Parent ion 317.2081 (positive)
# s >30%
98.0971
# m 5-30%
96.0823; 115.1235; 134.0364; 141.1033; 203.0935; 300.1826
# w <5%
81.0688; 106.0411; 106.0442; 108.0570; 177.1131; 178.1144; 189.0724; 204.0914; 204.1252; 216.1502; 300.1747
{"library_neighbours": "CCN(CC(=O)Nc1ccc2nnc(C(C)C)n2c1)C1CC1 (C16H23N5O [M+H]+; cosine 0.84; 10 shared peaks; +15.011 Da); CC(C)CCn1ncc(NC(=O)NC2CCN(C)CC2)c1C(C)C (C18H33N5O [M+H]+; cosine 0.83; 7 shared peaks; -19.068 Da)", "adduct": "[M+H]+", "candidate_formulas": "C16H32N2S2 (+0.4 ppm), C16H24N6O (-1.1 ppm), C18H27F3O (-1.8 ppm), C15H28N2O5 (+3.2 ppm), C16H29FN2OS (+7.5 ppm); 16 CHNOPSFCl formulas within 10 ppm", "formula": "C16H24N6O", "neutral_losses": "H3N (ammonia) to 300.1826", "smiles": "CC(C)c1nnc2ccc(NC(=O)N3CCCCC3CN)cn12", "instrument": "Bruker timsTOF Pro 2", "collision_energy": "40 eV", "ccs": "190.1"}
